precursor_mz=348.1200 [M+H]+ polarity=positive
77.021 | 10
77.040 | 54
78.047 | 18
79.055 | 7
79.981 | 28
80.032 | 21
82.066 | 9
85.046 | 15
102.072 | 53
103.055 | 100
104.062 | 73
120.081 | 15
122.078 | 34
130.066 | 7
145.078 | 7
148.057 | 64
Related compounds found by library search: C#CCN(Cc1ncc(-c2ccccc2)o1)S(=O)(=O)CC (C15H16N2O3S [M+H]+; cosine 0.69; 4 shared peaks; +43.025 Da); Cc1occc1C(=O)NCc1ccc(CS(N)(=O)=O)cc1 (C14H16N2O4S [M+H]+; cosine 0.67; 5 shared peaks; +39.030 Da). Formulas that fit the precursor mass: C17H21N3OS2 (+0.3 ppm), C9H14F5N7O2 (-0.5 ppm), C14H19F2N3O3S (+3.5 ppm), C10H19F2N3O8 (-3.7 ppm), C11H19Cl2N9 (-3.8 ppm); 75 CHNOPSFCl formulas within 10 ppm. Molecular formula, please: C14H19F2N3O3S. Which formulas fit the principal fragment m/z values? 148.057 C6H8F2NO+, 122.078 C5H10F2N+, 102.072 C5H9FN+, 80.032 C2H4F2N+, 79.981 H2NO2S+. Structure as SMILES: CC(NC(=O)N1CCCC1C(F)F)c1cccc(S(N)(=O)=O)c1. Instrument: Bruker timsTOF Pro 2. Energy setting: 60 eV. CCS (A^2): 176.4.
